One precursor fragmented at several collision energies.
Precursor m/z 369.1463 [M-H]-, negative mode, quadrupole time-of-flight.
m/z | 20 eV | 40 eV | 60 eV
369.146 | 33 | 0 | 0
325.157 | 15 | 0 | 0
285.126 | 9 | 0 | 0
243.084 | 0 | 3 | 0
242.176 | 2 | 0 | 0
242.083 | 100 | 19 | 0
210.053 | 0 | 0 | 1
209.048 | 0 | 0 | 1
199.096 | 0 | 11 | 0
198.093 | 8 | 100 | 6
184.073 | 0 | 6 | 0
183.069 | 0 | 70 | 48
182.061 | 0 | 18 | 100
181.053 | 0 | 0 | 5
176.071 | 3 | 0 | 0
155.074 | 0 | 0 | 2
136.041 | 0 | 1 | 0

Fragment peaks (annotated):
325.157 C19H21N2O3-, 198.093 C13H12NO-, 182.061 C12H8NO-
What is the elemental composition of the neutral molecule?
C20H22N2O5
Structural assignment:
COc1cccc(Nc2ccccc2C(=O)N2CCOC(CC(=O)O)C2)c1
